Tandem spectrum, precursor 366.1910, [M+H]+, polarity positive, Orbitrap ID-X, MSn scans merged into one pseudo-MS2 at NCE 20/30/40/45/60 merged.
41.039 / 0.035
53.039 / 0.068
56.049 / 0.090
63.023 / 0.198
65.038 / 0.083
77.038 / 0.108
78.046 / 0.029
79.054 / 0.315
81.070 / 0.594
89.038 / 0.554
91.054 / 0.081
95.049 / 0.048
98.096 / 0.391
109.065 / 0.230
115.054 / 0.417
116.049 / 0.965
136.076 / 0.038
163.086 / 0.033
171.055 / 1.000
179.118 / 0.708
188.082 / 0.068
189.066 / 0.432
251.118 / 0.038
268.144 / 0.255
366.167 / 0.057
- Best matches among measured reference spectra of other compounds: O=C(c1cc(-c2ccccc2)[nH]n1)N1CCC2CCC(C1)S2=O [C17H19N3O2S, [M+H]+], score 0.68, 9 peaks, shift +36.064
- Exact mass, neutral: 365.1852
- Formula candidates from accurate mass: C20H28FNO2S (+3.4 ppm), C16H28FNO7 (-3.4 ppm), C20H23N5O2 (-4.0 ppm), C12H25ClFN9O (-4.8 ppm); 21 CHNOPSFCl formulas within 5 ppm
- Give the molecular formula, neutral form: C20H23N5O2
- formula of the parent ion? C20H24N5O2+
- Key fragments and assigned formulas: 268.144 C16H18N3O+; 189.066 C10H9N2O2+; 179.118 C10H15N2O+; 171.055 C10H7N2O+; 109.065 C7H9O+; 98.096 C6H12N+; 81.070 C6H9+; 79.054 C6H7+
- Which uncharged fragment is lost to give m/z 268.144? C4H6N2O
- Annotated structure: CCc1noc(C2(NC(=O)c3cc(-c4ccccc4)n[nH]3)CCCCC2)n1
- What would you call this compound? N-[1-(3-ETHYL-1,2,4-OXADIAZOL-5-YL)CYCLOHEXYL]-3-PHENYL-1H-PYRAZOLE-5-CARBOXAMIDE
